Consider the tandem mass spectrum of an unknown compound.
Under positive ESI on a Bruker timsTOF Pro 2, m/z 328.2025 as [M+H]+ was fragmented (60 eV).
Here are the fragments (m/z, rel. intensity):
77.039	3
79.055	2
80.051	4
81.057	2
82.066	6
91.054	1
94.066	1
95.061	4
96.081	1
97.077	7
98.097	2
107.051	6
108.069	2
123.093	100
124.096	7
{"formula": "C19H25N3O2", "name": "2-(3,5-dimethyl-1H-pyrazol-1-yl)-1-(2,2-dimethyl-2,3,4,5-tetrahydro-1,4-benzoxazepin-4-yl)propan-1-one", "smiles": "Cc1cc(C)n(C(C)C(=O)N2Cc3ccccc3OC(C)(C)C2)n1"}
